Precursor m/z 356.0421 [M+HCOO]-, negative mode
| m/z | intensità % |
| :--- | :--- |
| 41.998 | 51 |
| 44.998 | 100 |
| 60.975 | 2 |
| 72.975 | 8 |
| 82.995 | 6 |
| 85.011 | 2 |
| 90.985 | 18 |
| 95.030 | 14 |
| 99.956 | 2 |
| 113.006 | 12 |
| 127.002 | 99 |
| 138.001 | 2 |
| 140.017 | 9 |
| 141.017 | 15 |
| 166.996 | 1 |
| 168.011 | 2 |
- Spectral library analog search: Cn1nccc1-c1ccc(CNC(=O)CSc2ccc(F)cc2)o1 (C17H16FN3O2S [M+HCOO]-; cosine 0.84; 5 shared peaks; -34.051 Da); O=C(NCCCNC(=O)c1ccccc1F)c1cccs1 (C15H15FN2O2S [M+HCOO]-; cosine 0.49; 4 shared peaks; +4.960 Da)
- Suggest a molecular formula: C14H14FNO2S2
- Contained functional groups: amide, alcohol, thioether, benzene ring, thiophene, aryl fluoride
- Output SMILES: O=C(CSc1ccc(F)cc1)NCC(O)c1ccsc1
- Instrument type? Orbitrap ID-X
- CE: 60% (normalized)
